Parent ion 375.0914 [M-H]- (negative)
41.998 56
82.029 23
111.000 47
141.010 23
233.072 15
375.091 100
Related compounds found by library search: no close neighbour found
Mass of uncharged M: 376.0990
Candidate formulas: C19H18ClFN2O3 (-0.9 ppm), C10H20ClF2N6O3P (-1.2 ppm), C21H17N2O3P (+2.7 ppm), C16H18F2O8 (+4.5 ppm); 72 CHNOPSFCl formulas within 5 ppm
Formula: C19H18ClFN2O3
Can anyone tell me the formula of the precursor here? C19H17ClFN2O3-
Fragment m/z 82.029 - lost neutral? C15H13ClFNO2
Substructures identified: amide; lactam; methoxy; benzene ring; aryl fluoride; aryl chloride
What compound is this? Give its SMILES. COc1ccc(Cl)cc1C(=O)NCC1CC(=O)N(c2ccc(F)cc2)C1
Instrument: Orbitrap ID-X
Collision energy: merged NCE 20/30/60
